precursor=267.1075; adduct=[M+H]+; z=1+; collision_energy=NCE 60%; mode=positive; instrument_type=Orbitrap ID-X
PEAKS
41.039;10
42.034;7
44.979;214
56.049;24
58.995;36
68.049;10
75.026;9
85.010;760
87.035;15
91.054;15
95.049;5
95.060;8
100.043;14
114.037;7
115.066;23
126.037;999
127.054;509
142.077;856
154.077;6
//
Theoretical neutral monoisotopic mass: 266.1001
Assign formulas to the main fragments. 142.077 C6H9FN3+, 126.037 C6H8NS+
Looking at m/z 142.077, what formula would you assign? C6H9FN3+
Best-fit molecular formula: C12H15FN4S
Groups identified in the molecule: aniline nitrogen, thiazole, pyrimidine, aryl fluoride
Proposed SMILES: CCc1ncnc(NCc2sc(C)nc2C)c1F
